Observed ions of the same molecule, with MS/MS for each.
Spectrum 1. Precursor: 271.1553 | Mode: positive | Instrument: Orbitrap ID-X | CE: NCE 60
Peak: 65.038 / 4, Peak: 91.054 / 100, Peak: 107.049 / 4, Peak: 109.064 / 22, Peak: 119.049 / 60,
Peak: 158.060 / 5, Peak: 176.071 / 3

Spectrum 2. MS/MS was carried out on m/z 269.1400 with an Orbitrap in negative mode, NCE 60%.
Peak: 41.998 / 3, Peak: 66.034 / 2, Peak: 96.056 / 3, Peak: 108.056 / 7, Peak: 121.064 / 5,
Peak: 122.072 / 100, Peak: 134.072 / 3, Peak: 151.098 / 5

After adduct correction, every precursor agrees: 270.1480 from 271.1553 as [M+H]+, 270.1473 from 269.1400 as [M-H]-.
FORMULA: C15H18N4O
FRAGMENTS: from the [M-H]- precursor, 151.098 C7H11N4-; 122.072 C6H8N3-; 121.064 C6H7N3-; 108.056 C5H6N3-; 41.998 CNO-
SMILES: Cc1nc(C2CCN(C(=O)c3ccccc3C)C2)n[nH]1
